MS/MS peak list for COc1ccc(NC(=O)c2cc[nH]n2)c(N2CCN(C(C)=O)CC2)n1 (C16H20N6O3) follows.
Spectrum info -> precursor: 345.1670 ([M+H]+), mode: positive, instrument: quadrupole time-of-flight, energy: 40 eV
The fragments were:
strong (>30%): 95.024 112.076 150.067 166.098 209.140 216.088 242.104 245.091 260.115
medium (5-30%): 151.074 152.082 164.083 192.077 208.109 227.081 228.088 229.096 251.151 285.147 303.157
Ion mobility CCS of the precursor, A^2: 181.3
